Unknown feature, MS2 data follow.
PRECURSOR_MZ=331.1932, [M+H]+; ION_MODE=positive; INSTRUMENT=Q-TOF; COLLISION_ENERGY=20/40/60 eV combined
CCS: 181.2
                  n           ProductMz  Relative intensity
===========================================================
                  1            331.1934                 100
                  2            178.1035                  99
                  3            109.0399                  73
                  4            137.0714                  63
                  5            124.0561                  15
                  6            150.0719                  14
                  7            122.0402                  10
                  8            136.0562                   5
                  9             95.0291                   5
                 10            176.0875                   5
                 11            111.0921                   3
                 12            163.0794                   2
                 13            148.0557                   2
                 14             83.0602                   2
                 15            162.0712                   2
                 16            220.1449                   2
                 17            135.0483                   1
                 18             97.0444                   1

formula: C18H23FN4O
smiles: CCn1nc(C)cc1C(=O)NC1CCN(c2cccc(F)c2)CC1
